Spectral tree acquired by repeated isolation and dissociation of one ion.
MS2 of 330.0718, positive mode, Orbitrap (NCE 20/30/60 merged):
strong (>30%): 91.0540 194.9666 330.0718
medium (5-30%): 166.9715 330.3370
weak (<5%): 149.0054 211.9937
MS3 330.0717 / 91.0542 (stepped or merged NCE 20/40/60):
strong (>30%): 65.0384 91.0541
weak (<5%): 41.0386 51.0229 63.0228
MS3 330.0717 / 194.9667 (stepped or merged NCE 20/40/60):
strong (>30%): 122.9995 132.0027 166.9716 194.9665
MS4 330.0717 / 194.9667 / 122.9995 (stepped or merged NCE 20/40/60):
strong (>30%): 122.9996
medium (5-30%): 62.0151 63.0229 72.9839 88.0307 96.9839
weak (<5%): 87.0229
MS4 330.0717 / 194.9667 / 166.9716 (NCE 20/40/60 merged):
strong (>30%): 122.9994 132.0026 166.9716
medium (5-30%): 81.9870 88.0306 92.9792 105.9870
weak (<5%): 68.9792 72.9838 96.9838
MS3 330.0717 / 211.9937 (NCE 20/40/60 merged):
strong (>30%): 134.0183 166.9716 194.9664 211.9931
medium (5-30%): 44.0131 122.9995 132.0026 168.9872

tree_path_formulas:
C18H17ClNOS+, minus C11H10ClNOS gives C7H7+
C18H17ClNOS+, minus C9H13N gives C9H4ClOS+, minus CO gives C8H4ClS+
C18H17ClNOS+, minus C9H10 gives C9H7ClNOS+
adduct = [M+H]+
formula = C18H16ClNOS
smiles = O=C(NCCCc1ccccc1)c1sc2ccccc2c1Cl
